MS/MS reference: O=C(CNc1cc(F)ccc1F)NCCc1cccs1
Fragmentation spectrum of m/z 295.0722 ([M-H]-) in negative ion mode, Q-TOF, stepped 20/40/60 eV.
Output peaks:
productMz = np.array([185.0529, 165.0469, 135.0369, 113.0213, 167.0424, 93.0148, 295.0729, 97.0124, 275.0658, 96.0037, 163.0320, 142.0471, 147.0358])
rel_int = np.array([100.0, 58.3, 27.7, 15.3, 11.8, 11.6, 10.5, 9.9, 9.6, 6.6, 3.0, 2.1, 2.0])
ann = ["C8H7F2N2O-", "C8H6FN2O-", "C7H4FN2-", "C6H3F2-", "C8H5F2N2-", "C6H2F-", "C14H13F2N2OS-", "", "C14H12FN2OS-", "C5H4S-", "C8H4FN2O-", "C7H6F2N-", "C8H4FN2-"]
